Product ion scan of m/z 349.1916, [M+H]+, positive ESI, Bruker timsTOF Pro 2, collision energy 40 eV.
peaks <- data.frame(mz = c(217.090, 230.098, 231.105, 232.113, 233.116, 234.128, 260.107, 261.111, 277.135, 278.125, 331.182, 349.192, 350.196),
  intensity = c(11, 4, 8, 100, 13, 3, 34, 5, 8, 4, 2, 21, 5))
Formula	C22H24N2O2
Smiles	Cc1nc2ccccc2c(-c2ccccc2)c1CC(=O)NC(C)CCO
Name	N-(4-hydroxybutan-2-yl)-2-(2-methyl-4-phenylquinolin-3-yl)acetamide
